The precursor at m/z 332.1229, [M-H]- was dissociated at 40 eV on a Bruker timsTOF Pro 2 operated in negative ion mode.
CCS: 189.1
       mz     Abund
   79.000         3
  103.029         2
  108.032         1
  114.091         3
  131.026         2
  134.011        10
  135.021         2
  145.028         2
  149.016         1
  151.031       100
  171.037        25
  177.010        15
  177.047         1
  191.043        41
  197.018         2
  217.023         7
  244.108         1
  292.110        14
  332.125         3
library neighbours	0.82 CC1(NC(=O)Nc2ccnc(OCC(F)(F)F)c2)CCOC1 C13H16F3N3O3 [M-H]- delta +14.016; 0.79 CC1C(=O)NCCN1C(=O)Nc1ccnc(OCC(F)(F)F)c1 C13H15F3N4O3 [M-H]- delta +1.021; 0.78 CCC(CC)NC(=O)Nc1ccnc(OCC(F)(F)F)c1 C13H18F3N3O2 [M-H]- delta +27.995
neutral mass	333.1300
formula	C14H18F3N3O3
smiles	CCC1COCCN1C(=O)Nc1ccnc(OCC(F)(F)F)c1
